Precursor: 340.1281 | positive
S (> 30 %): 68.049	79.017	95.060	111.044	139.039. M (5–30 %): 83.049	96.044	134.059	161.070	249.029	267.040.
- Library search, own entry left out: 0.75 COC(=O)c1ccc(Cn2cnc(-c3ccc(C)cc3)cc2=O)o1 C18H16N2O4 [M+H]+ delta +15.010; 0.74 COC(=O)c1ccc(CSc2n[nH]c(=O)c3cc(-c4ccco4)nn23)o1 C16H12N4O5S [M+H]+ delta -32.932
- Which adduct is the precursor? [M+H]+
- Neutral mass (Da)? 339.1219
- What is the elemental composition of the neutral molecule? C18H17N3O4
- Exercise: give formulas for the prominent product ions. 249.029 C14H5N2O3+; 139.039 C7H7O3+; 111.044 C6H7O2+; 83.049 C5H7O+; 79.017 C5H3O+
- From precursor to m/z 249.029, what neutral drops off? C4H13NO
- Notes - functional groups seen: ester, methoxy, benzene ring, furan
- Translate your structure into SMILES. COC(=O)c1ccc(Cn2nc(C3CC3)n(-c3ccccc3)c2=O)o1
- Instrument: Orbitrap ID-X
- Collision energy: NCE 60
